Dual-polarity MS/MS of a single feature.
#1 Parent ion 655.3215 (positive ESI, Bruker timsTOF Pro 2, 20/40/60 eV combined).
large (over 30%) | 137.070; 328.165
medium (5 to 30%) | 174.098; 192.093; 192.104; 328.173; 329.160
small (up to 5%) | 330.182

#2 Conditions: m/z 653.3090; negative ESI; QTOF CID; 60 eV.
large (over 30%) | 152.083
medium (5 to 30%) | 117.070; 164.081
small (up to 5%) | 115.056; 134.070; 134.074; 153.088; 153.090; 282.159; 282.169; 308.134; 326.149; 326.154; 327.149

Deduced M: 327.1571 from 655.3215 as [2M+H]+, 327.1581 from 653.3090 as [2M-H]-.
1. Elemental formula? C18H21N3O3
2. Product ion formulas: from the [2M-H]- precursor, 164.081 C8H10N3O-, 152.083 C7H10N3O-, 117.070 C9H9-, 115.056 C9H7-
3. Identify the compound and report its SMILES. CCCc1cc(C(=O)N2CC(C(=O)O)C(c3ccccc3)C2)[nH]n1
